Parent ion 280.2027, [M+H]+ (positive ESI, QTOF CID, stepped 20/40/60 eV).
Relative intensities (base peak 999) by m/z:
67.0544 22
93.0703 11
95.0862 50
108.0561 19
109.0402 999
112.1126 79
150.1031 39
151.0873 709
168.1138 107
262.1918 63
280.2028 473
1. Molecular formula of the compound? C15H25N3O2
2. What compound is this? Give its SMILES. Cc1cc(C(=O)NCC2(CCO)CCC2)nn1C(C)C
